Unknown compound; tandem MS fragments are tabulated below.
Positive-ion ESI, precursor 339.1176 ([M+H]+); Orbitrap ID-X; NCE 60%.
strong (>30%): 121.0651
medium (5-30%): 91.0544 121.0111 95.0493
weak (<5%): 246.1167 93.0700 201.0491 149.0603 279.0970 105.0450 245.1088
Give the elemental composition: C19H18N2O2S. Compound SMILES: c1ccc(C(Sc2nc3c(cc2C#N)CCCC3)C(=O)OC)cc1.
